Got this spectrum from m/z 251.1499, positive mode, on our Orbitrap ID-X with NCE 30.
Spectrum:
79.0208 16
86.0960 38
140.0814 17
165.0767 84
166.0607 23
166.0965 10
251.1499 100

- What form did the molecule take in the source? [M+H-H2O]+
- What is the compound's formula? C12H20N4O3
- Sum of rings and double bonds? 5
- Structure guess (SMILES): COCc1ccnc(NC(=O)NC(CO)C(C)C)n1
